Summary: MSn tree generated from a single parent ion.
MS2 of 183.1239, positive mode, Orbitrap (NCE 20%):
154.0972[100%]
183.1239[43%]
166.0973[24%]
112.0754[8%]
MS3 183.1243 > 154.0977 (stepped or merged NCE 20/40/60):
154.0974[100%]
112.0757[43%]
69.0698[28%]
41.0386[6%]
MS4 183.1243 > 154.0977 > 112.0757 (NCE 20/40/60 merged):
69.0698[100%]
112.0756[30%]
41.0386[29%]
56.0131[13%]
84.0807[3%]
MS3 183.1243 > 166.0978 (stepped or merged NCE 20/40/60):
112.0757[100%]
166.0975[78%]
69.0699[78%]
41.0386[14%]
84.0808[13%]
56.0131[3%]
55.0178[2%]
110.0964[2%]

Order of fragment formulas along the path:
C8H15N4O+ -(CH3N)-> C7H12N3O+ -(CH2N2)-> C6H10NO+
C8H15N4O+ -(H3N)-> C8H12N3O+
adduct: [M+H]+
formula: C8H14N4O
smiles: NCc1nnc(N2CCCCC2)o1
